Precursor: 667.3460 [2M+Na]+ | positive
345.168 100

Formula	C19H22N4O
Fragments	345.168 C19H22N4NaO+
Rdbe	11
Instrument	Bruker timsTOF Pro 2
Collision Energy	40 eV
Ccs	245.8
